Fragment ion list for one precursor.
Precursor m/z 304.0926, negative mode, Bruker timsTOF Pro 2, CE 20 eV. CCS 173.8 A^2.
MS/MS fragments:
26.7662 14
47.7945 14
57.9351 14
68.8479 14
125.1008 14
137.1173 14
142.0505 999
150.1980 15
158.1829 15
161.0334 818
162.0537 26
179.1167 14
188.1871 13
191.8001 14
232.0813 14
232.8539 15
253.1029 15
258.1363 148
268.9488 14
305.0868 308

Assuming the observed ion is [M-H]-, M is 304.0926 + 1.0073 = 305.0999 Da.
Of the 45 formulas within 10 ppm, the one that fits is C12H14F3N3O3 (+3.8 ppm, RDBE 6).
Can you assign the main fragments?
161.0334 C6H4F3N2-, loss of C6H9NO3
142.0505 C6H8NO3-, loss of C6H5F3N2
Structure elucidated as O=C(Nc1ccc(C(F)(F)F)nc1)NC1(CO)CCOC1; its formula is C12H14F3N3O3.
Can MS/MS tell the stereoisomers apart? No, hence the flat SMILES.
